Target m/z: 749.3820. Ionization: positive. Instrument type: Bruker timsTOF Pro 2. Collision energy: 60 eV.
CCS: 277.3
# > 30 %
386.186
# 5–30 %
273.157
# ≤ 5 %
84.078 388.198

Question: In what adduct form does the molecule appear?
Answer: [2M+Na]+
Question: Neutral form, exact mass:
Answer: 363.1958
Question: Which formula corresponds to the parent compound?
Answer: C19H26FN3O3
Question: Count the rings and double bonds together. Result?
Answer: 8
Question: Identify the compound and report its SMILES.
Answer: O=C(CC1CCCC1)NCC(=O)N1CCCC(Oc2ncccc2F)C1
